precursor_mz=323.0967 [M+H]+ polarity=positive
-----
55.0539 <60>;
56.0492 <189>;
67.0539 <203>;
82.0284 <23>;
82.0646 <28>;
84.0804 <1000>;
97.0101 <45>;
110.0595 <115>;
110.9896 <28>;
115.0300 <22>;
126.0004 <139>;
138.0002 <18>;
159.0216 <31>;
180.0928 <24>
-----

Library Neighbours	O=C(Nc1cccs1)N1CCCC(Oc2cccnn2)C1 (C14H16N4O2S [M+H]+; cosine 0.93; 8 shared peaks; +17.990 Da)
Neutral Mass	322.0900
Candidate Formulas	C12H17F2N2O4P (+0.1 ppm), C18H20Cl2O (+0.9 ppm), C14H15FN4O2S (-1.7 ppm), C15H21Cl2FO2 (-2.6 ppm), C15H19N2O2PS (-3.3 ppm); 33 CHNOPSFCl formulas within 5 ppm
Formula	C14H15FN4O2S
Fragments	126.0004 C5H4NOS+, 110.0595 C6H8NO+, 84.0804 C5H10N+, 67.0539 C5H7+, 56.0492 C3H6N+, 55.0539 C4H7+
Diagnostic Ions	84.0804 = tetrahydropyridinium (piperidine type)
Rdbe	9
Smiles	O=C(Nc1cccs1)N1CCCC(Oc2ncc(F)cn2)C1
Instrument	Orbitrap ID-X
Collision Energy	NCE 60%
